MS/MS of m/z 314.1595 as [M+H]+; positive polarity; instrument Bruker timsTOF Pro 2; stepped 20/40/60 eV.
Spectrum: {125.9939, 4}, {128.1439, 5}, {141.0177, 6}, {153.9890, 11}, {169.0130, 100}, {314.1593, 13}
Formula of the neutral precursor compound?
C16H24FNO2S
In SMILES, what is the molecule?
CSc1cccc(F)c1C(=O)NC(CO)CCC(C)(C)C
